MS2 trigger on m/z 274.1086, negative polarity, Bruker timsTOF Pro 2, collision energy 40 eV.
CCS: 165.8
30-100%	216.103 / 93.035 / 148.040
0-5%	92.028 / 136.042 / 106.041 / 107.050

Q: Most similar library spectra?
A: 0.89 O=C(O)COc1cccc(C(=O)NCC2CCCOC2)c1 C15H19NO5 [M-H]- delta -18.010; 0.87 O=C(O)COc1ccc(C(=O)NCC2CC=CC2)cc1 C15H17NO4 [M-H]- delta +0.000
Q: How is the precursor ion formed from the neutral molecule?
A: [M-H]-
Q: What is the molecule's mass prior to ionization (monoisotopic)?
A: 275.1158
Q: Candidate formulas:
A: C15H17NO4 (+0.4 ppm), C12H18FNO5 (-3.7 ppm), C10H17F4NO3 (+5.2 ppm), C13H22FNS2 (-6.9 ppm); 18 CHNOPSFCl formulas within 10 ppm
Q: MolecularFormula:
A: C15H17NO4
Q: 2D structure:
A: O=C(O)COc1cccc(C(=O)NCC2CC=CC2)c1
